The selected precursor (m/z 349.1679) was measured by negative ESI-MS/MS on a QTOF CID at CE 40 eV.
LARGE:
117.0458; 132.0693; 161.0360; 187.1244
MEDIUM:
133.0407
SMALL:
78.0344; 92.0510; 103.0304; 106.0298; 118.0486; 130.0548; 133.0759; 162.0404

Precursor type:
[M-H]-
Which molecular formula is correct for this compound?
C20H22N4O2
Proposed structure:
O=C(NCC(=O)N1CCN(CC2CC2)c2ccccc21)c1cccnc1
